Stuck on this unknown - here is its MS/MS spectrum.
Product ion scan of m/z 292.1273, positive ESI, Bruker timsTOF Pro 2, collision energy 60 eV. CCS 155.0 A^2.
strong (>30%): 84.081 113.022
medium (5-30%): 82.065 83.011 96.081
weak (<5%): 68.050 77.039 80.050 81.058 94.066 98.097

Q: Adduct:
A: [M+H]+
Q: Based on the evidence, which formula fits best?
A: C12H16F3N3O2
Q: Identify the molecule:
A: 1-[3-(1H-pyrazol-1-yl)piperidin-1-yl]-2-(2,2,2-trifluoroethoxy)ethan-1-one
Q: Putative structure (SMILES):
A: O=C(COCC(F)(F)F)N1CCCC(n2cccn2)C1
